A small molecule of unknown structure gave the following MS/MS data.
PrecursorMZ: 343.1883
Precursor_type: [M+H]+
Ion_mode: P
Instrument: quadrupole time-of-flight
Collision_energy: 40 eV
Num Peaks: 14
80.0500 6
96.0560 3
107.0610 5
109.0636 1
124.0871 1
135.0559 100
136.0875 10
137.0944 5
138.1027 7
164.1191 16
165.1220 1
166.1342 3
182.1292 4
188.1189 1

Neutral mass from [M+H]+: 343.1883 - 1.0073 = 342.1810 Da.
Mass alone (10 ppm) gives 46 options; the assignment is C17H22N6O2, error +1.8 ppm, RDBE 10.
Candidate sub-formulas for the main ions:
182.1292 C9H16N3O+, loss of C8H7N3O
164.1191 C9H14N3+, loss of C8H9N3O2
138.1027 C7H12N3+, loss of C10H11N3O2
136.0875 C7H10N3+, loss of C10H13N3O2
135.0559 C7H7N2O+, loss of C10H16N4O
107.0610 C6H7N2+, loss of C11H16N4O2
80.0500 C5H6N+, loss of C12H17N5O2
Fragment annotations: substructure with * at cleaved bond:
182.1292 *CCCN(C(*)=O)c1ccnn1CC
138.1027 *CCN(*)c1ccnn1CC
136.0875 *CCN(*)c1ccnn1CC
135.0559 *C(=O)c1ccc(NC)nc1
It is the C17H22N6O2 compound drawn as CCn1nccc1N1CCCC(NC(=O)c2ccc(NC)nc2)C1=O.
